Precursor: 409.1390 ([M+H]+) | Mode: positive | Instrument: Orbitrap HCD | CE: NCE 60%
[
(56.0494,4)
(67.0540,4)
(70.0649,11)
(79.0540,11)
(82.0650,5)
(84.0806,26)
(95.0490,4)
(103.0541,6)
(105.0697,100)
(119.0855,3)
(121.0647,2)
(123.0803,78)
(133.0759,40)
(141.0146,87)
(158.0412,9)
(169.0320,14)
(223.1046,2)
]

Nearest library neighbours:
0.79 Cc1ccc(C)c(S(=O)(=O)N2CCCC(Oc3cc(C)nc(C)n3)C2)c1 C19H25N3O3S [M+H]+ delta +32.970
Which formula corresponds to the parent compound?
C20H22F2N2O3S
Determine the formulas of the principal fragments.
141.0146 C7H3F2O+; 105.0697 C8H9+; 84.0806 C5H10N+
Is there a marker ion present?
70.0649 = pyrrolinium (proline/pyrrolidine immonium)
Proposed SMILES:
Cc1ccc(C)c(S(=O)(=O)N2CCCC2CNC(=O)c2c(F)cccc2F)c1
